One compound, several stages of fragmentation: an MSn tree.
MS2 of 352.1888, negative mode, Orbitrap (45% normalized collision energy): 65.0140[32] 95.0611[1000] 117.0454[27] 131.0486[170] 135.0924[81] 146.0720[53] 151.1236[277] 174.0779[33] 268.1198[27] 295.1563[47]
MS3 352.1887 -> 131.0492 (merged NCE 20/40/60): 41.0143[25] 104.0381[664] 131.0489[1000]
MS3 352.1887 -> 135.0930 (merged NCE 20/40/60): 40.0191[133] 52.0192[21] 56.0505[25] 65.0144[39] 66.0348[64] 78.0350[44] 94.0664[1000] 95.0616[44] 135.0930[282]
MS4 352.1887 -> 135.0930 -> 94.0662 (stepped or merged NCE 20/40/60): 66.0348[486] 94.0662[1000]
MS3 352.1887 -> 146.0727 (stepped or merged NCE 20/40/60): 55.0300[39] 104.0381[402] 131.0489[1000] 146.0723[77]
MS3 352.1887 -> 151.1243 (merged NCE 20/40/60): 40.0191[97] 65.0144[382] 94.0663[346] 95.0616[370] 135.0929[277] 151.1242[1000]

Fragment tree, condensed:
C18H22N7O- -(C10H11N5O)-> C8H11N2- -(C2H3N)-> C6H8N-
C18H22N7O- -(C10H14N4O)-> C8H8N3-
C18H22N7O- -(C9H7N5O)-> C9H15N2-
Adduct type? [M-H]-
Give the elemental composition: C18H23N7O
What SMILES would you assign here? n1(C(C)(C)C)ncc(C(=O)Nc2cccc(-c3nnnn3C)c2)c1CC
